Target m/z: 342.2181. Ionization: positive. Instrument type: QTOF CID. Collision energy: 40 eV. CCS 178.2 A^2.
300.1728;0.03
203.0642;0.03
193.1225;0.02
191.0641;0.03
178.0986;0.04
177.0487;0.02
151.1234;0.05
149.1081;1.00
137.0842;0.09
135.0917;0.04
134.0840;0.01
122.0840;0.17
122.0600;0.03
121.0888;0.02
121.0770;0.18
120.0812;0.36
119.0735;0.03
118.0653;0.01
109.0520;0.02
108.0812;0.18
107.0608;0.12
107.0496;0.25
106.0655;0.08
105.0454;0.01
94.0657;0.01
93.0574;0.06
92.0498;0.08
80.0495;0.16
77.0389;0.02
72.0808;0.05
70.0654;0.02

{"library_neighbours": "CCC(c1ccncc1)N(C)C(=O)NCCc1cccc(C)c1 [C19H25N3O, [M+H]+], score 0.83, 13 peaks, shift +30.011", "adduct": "[M+H]+", "formula": "C20H27N3O2", "fragments": "149.1081 C9H13N2+, 120.0812 C8H10N+, 107.0496 C7H7O+", "smiles": "CCC(c1ccncc1)N(C)C(=O)NCc1cccc(OC(C)C)c1"}
